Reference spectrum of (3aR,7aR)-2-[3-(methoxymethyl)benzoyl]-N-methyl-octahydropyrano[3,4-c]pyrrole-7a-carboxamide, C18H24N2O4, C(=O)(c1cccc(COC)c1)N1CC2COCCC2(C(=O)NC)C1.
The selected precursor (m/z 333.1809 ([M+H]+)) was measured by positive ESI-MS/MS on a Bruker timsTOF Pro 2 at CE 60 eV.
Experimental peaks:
strong (>30%): 89.039
medium (5-30%): 77.039 91.055 119.050 121.065 149.060
weak (<5%): 63.024 152.107
CCS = 181.0
